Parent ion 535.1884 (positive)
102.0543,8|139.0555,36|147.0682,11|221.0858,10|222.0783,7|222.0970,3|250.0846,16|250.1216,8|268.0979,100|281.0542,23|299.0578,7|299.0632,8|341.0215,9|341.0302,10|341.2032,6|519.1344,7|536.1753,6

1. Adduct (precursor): [2M+H]+
2. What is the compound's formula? C13H14FNO4
3. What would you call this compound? 1-[2-(3-fluoro-4-methoxyphenyl)acetamido]cyclopropane-1-carboxylic acid
4. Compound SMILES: COc1ccc(CC(=O)NC2(C(=O)O)CC2)cc1F
5. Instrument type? Bruker timsTOF Pro 2
6. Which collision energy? 20/40/60 eV combined
7. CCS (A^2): 215.7
